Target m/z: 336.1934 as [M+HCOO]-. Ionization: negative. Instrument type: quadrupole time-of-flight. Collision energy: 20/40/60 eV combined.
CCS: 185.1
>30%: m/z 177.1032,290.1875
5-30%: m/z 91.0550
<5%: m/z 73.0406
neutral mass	291.1947
precursor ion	C17H26N3O4-
fragments	290.1875 C16H24N3O2-, 177.1032 C10H13N2O-, 91.0550 C7H7-, 73.0406 C2H5N2O-
neutral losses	CH2O2 (formic acid from the adduct) to 290.1875
formula	C16H25N3O2
rdbe	6
groups	amide, urea, benzene ring
smiles	N(CCc1ccccc1)C(=O)CNC(=O)NC(C)C(C)C
